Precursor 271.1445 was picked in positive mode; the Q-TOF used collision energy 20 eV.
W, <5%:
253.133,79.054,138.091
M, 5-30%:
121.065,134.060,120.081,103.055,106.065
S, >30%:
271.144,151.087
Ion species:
[M+H]+
Elemental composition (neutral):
C16H18N2O2
From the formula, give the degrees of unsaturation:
9
Proposed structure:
O=C(CCc1cccnc1)NC(CO)c1ccccc1
